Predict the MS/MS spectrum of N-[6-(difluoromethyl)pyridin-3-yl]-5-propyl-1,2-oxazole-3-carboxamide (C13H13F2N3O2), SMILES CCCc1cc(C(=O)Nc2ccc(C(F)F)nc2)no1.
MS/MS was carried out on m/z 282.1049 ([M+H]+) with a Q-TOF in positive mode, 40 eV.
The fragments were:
{[96.025, 23], [123.036, 50], [138.055, 43] C7H8NO2+, [151.031, 1000], [171.037, 395] C7H5F2N2O+}
